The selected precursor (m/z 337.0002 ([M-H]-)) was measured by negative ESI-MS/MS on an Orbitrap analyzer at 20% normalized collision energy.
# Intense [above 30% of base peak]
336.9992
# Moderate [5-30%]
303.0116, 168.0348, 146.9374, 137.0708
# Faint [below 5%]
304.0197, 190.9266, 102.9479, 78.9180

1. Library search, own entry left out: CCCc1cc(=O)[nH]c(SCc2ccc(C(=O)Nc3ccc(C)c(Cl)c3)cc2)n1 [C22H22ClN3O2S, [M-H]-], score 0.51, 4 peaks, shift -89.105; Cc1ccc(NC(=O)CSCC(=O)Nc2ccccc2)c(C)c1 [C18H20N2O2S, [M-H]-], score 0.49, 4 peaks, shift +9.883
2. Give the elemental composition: C14H15BrN2OS
3. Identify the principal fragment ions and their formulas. 168.0348 C7H8N2OS-, 137.0708 C7H9N2O-
4. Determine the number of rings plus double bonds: 8
5. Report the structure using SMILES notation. CCc1c(C)[nH]c(SCc2ccc(Br)cc2)nc1=O
